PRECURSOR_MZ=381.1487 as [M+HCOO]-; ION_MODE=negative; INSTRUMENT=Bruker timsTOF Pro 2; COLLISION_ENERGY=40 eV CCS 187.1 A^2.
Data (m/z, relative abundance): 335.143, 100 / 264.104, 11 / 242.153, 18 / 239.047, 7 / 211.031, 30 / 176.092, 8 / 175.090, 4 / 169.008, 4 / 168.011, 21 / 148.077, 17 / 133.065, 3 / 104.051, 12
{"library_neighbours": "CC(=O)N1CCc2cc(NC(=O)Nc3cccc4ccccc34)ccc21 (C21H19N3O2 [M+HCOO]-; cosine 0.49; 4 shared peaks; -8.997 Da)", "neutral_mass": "336.1508", "formula": "C17H24N2O3S", "precursor_ion": "C18H25N2O5S-", "rdbe": "7", "groups": "amide, sulfonamide, benzene ring", "name": "N-[(4-{2-azaspiro[3.5]nonane-2-sulfonyl}phenyl)methyl]acetamide", "smiles": "c1cc(CNC(C)=O)ccc1S(=O)(=O)N1CC2(CCCCC2)C1"}
